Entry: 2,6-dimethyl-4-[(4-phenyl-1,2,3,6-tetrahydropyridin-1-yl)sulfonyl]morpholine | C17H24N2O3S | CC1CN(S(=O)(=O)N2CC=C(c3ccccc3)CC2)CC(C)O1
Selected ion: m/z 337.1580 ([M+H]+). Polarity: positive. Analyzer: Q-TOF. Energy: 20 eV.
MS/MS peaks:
high (30-100%) | 112.077
mid (5-30%) | 114.092 143.086 207.080
low (0-5%) | 337.159
Collision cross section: 182.2
